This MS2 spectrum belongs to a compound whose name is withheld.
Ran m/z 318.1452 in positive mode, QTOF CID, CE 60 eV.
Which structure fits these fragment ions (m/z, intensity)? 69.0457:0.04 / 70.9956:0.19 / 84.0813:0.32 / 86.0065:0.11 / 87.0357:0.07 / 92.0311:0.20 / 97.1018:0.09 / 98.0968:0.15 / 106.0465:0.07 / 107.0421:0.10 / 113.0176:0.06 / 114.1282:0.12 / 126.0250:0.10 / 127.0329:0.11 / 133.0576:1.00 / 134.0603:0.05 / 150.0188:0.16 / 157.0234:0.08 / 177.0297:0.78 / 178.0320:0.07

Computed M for [M+H]+: 318.1452 - 1.0073 = 317.1379
Candidate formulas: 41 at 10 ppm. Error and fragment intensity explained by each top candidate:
C9H19N9O2S -1.0 ppm, 98%
C14H21F2N3OS +1.8 ppm, 100%
C12H26F2NO2PS -3.4 ppm, 94%
C12H23F3NO3P +3.7 ppm, 92%
C7H18F3N9S +6.7 ppm, 96%
Formula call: C14H21F2N3OS | +1.8 ppm | RDBE 5
Subformula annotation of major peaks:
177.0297 C6H7F2N2S+, loss of C8H15NO
157.0234 C6H6FN2S+, loss of C8H16FNO
127.0329 C5H7N2S+, loss of C9H15F2NO
126.0250 C5H6N2S+, loss of C9H16F2NO
114.1282 C7H16N+, loss of C7H6F2N2OS
98.0968 C6H12N+, loss of C8H10F2N2OS
97.1018 C7H13+, loss of C7H9F2N3OS
86.0065 C3H4NS+, loss of C11H18F2N2O
84.0813 C5H10N+, loss of C9H12F2N2OS; tetrahydropyridinium (piperidine type)
Likely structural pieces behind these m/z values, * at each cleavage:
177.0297 *Cc1csc(NCC(F)F)n1
127.0329 *CNc1nc(C*)cs1
126.0250 *CNc1nc(C*)cs1
114.1282 *N1CCCC(C)C1C
Annotated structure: 2-{2-[(2,2-difluoroethyl)amino]-1,3-thiazol-4-yl}-1-(2,3-dimethylpiperidin-1-yl)ethan-1-one (C14H21F2N3OS), CC1CCCN(C(=O)Cc2csc(NCC(F)F)n2)C1C
